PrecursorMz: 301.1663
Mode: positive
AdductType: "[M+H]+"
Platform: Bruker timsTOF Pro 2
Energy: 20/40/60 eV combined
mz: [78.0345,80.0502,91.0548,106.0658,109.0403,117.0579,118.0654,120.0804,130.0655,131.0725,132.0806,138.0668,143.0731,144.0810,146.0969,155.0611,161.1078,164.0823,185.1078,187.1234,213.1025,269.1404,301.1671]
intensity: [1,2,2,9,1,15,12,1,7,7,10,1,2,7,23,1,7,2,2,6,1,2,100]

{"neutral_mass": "300.1586", "precursor_ion": "C16H21N4O2+", "fragments": "146.0969 C10H12N+; 144.0810 C10H10N+; 132.0806 C9H10N+; 131.0725 C9H9N+; 130.0655 C9H8N+; 118.0654 C8H8N+; 117.0579 C8H7N+; 106.0658 C7H8N+", "formula": "C16H20N4O2", "rdbe": "9", "groups": "methoxy, pyridine, piperidine, pyrimidine", "smiles": "COCc1nc(O)cc(N2CCC(c3ccccn3)CC2)n1"}
